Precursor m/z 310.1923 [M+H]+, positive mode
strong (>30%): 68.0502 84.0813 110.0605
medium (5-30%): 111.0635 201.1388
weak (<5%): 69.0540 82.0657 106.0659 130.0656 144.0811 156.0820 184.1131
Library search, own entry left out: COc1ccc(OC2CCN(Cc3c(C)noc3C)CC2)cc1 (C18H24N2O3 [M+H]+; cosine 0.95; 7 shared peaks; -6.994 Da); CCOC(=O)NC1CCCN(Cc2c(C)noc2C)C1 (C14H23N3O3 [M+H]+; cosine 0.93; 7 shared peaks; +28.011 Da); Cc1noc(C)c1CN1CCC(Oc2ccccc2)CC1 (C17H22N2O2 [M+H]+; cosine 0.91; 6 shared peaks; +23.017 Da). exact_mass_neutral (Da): 309.1841. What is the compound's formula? C19H23N3O. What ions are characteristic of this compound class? 84.0813 = tetrahydropyridinium (piperidine type). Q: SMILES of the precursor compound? Cc1noc(C)c1CN1CCC(c2c[nH]c3ccccc23)CC1. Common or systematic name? 3-{1-[(3,5-dimethyl-1,2-oxazol-4-yl)methyl]piperidin-4-yl}-1H-indole. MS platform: Bruker timsTOF Pro 2. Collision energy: 40 eV. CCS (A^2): 180.8.
